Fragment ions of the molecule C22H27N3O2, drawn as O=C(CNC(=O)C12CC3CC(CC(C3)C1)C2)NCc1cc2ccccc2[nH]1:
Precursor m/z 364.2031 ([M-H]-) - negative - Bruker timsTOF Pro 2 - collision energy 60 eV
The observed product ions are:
(116.051 17)(C8H6N-)  (129.058 10)(C9H7N-)  (145.077 23)(C9H9N2-)  (217.136 19)(C13H17N2O-)  (218.119 15)(C13H16NO2-)  (235.146 100)(C13H19N2O2-)
Collision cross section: 192.2
